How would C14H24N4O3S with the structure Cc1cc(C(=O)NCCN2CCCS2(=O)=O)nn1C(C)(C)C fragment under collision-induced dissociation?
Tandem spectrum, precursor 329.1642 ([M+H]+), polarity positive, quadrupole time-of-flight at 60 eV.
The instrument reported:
tall (>30%): 108.0566 [C5H6N3+], 109.0407 [C5H5N2O+]. medium (5-30%): 148.0434 [C5H10NO2S+], 152.0832 [C7H10N3O+]. short (<5%): 84.0819 [C5H10N+].
Collision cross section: 174.5
